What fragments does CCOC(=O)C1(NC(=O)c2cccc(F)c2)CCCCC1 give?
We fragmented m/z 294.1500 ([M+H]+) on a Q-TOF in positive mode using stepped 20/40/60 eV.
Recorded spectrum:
**S (> 30 %)** 95.030 [C6H4F+],123.024 [C7H4FO+],220.114 [C13H15FNO+]
**M (5–30 %)** 75.023 [C6H3+]
**W (≤ 5 %)** 74.015 [C6H2+],81.070 [C6H9+],248.108 [C14H15FNO2+]
